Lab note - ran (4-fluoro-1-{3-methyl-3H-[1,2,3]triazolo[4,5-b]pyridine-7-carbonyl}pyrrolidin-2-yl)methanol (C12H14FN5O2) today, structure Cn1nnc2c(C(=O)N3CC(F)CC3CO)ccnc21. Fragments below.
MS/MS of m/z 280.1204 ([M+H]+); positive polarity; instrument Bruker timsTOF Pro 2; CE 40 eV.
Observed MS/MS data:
high, >30%: [78.0343, 102.0722, 161.0467]
mid, 5-30%: [80.0496, 82.0658, 105.0456, 133.0442, 242.1053, 262.1106]
low, <5%: [67.0419]
